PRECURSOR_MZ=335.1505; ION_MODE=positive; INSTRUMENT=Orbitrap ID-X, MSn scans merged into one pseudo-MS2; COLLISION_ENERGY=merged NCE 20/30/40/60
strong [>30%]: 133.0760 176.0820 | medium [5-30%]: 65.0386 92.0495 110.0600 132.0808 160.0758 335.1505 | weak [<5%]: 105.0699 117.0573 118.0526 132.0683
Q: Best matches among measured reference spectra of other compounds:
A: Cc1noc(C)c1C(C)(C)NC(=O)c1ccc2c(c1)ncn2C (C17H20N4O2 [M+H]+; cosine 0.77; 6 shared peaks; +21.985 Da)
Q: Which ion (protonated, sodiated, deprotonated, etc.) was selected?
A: [M+H]+
Q: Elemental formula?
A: C19H18N4O2
Q: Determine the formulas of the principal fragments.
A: 176.0820 C9H10N3O+, 160.0758 C10H10NO+, 133.0760 C8H9N2+
Q: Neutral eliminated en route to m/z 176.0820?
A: C10H9NO
Q: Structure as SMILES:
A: Cc1ccc2ncc(C(=O)NC(C)c3ccc4c(c3)CC(=O)N4)n2c1
Q: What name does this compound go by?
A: 6-methyl-N-[1-(2-oxo-2,3-dihydro-1H-indol-5-yl)ethyl]imidazo[1,2-a]pyridine-3-carboxamide
